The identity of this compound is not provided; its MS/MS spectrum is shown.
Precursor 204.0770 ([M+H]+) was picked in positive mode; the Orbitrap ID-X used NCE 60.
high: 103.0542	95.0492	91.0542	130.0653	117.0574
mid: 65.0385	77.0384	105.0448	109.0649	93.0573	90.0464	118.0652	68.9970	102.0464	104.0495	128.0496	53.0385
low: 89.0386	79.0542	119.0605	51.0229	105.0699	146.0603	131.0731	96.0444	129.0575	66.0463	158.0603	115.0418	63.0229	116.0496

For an [M+H]+ ion, the uncharged species has mass 204.0770 - 1.0073 = 203.0697 Da.
Within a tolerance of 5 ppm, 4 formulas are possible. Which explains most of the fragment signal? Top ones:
C10H9N3O2 +1.2 ppm, 100%
C5H12F3N3S -3.3 ppm, 41%
C7H13ClF3N +4.2 ppm, 0%
C7H10FN3O3 -4.4 ppm, 71%
The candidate C10H9N3O2 wins on explained fragment intensity; error +1.2 ppm, RDBE 8.
Top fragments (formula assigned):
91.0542 C7H7+, loss of C3H3N3O2
90.0464 C7H6+, loss of C3H4N3O2
89.0386 C7H5+, loss of C3H5N3O2
79.0542 C6H7+, loss of C4H3N3O2
77.0384 C6H5+, loss of C4H5N3O2; phenyl
Assign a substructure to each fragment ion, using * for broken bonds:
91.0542 *c1cccc(C)c1
90.0464 *c1cccc(C)c1
89.0386 *c1cccc(C)c1
79.0542 *c1cccc(*)c1
Result: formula C10H9N3O2, SMILES Cc1cccc(-n2cc(C(=O)O)nn2)c1
